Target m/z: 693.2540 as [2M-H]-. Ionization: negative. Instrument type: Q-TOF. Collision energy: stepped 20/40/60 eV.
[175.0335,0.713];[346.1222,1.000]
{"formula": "C17H21N3O3S", "groups": "alcohol; urea; benzene ring; thiazole", "smiles": "O=C(NCC1(CO)CCOCC1)Nc1nc(-c2ccccc2)cs1"}
